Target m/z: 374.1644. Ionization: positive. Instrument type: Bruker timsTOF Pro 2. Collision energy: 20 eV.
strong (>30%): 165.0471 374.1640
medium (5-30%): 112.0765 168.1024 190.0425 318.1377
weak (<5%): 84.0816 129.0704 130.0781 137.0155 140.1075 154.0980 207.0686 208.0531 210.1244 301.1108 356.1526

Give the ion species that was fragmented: [M+H]+. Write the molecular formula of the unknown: C20H24ClN3O2. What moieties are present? amide, benzene ring, piperidine, aryl chloride. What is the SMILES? CCC(=O)N1CCCC(c2nc(C3(c4cccc(Cl)c4)CCC3)no2)C1.
